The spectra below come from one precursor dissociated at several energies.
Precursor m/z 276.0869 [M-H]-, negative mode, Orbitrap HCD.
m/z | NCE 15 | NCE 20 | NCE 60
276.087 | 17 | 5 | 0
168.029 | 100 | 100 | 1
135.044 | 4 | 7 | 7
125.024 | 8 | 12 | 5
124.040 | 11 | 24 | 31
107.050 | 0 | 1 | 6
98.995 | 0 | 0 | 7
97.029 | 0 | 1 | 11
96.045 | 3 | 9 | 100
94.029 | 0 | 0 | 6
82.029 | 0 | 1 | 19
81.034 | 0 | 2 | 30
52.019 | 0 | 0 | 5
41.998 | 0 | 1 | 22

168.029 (C7H6NO4-) is most intense at low collision energy but is overtaken by 96.045 (C5H6NO-) at high collision energy.
Q: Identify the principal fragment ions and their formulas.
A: 168.029 C7H6NO4-, 125.024 C6H5O3-, 124.040 C6H6NO2-, 97.029 C5H5O2-, 96.045 C5H6NO-, 82.029 C4H4NO-, 81.034 C5H5O-, 41.998 CNO-
Q: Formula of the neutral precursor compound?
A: C14H15NO5
Q: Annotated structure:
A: O=C1CCC(C(=O)O)N(C(=O)OCc2ccccc2)C1
